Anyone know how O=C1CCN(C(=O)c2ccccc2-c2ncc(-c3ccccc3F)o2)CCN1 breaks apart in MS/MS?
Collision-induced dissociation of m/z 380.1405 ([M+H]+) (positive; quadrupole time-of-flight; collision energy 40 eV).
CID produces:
strong (>30%): 266.062 [C16H9FNO2+]
medium (5-30%): 104.026 105.034 [C7H5O+]
weak (<5%): 123.024
